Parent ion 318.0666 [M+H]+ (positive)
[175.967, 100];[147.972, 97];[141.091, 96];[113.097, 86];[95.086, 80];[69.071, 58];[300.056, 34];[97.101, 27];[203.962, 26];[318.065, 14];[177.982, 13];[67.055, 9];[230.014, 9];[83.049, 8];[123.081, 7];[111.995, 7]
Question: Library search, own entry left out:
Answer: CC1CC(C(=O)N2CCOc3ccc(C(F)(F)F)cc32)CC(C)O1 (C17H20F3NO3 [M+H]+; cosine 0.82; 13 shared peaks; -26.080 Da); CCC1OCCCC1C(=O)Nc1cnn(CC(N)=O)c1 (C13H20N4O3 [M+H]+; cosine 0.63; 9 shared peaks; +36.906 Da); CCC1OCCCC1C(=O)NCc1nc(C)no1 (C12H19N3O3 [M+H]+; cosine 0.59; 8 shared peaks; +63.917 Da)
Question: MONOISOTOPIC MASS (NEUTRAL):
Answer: 317.0585
Question: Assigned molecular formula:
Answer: C14H17Cl2NO3
Question: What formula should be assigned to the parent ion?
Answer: C14H18Cl2NO3+
Question: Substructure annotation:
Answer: amide, phenol, benzene ring, aryl chloride
Question: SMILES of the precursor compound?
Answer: CC1CC(C(=O)Nc2cc(Cl)cc(Cl)c2O)CC(C)O1
Question: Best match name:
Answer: N-(3,5-dichloro-2-hydroxyphenyl)-2,6-dimethyloxane-4-carboxamide
Question: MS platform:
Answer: Bruker timsTOF Pro 2
Question: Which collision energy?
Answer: 20/40/60 eV combined
Question: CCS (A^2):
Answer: 173.3
